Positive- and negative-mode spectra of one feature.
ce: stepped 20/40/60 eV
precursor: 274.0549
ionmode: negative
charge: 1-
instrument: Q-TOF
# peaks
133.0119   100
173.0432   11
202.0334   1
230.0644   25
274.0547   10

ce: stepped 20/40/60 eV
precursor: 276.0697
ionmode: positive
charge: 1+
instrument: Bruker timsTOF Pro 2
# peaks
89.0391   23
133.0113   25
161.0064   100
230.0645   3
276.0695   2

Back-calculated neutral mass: 275.0622 from 274.0549 as [M-H]-, 275.0624 from 276.0697 as [M+H]+.
Q: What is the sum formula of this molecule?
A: C14H13NO3S
Q: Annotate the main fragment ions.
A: from the [M+H]+ precursor, 230.0645 C13H12NOS+; 161.0064 C9H5OS+; 133.0113 C8H5S+
Q: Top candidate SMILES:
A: c1ccc2cc(C(=O)N3CCCC3C(=O)O)sc2c1
